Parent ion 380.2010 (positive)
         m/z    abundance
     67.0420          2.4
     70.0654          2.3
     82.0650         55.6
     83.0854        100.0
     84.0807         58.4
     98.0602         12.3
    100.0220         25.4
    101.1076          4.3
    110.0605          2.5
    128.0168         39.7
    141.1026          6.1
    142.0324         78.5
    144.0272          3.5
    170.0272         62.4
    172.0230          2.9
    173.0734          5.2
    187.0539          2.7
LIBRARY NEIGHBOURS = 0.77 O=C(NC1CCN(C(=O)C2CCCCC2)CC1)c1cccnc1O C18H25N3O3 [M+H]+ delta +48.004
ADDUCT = [M+H]+
FORMULA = C19H29N3O3S
DIAGNOSTIC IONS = 84.0807 = tetrahydropyridinium (piperidine type)
SMILES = Cc1nc(SCC(=O)NC2CCN(C(=O)C3CCCCC3)CC2)oc1C
INSTRUMENT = Bruker timsTOF Pro 2
COLLISION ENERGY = 60 eV
CCS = 191.6
